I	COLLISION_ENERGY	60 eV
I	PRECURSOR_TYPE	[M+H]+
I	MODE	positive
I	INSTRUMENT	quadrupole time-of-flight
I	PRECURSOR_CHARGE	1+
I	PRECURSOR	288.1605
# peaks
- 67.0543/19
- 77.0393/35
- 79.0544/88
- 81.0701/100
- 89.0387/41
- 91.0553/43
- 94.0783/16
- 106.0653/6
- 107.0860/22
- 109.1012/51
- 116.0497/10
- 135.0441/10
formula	C17H21NO3
smiles	O=C(Cc1cccc(C(=O)O)c1)NCC12CCC(CC1)C2
